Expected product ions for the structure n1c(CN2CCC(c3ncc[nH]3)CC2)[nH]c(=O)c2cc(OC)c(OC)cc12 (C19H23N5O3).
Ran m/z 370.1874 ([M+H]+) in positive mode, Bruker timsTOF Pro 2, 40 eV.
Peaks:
s >30%: 96.081, 164.119
m 5-30%: 121.076
w <5%: 207.076, 219.077
